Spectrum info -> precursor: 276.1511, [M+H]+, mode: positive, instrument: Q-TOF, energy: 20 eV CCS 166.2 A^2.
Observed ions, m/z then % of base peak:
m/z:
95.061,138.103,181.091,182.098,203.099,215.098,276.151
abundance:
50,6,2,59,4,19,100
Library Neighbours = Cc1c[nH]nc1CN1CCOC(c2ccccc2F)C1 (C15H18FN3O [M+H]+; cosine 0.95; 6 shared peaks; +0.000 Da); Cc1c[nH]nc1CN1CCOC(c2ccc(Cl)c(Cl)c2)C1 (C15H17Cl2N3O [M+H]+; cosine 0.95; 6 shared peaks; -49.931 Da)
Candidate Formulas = C7H20ClF2N7 (+0.5 ppm), C15H18FN3O (+1.6 ppm), C14H23ClFNO (-5.1 ppm); 12 CHNOPSFCl formulas within 10 ppm
Formula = C15H18FN3O
Precursor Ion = C15H19FN3O+
Fragments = 215.098 C13H12FN2+; 182.098 C10H13FNO+; 138.103 C7H12N3+; 95.061 C5H7N2+
Rdbe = 8
Smiles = Cc1c[nH]nc1CN1CCOC(c2cccc(F)c2)C1
